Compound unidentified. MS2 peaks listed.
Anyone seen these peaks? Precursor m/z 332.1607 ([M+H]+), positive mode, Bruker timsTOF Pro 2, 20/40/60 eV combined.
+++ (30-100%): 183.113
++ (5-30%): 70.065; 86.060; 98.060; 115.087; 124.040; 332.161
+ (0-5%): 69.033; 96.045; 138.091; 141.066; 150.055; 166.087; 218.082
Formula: C17H21N3O4
Groups: amide; methoxy; nitrile; benzene ring; pyrrolidine
Smiles: COc1cc(C#N)ccc1OCCCC(=O)N1CCC(C(N)=O)C1
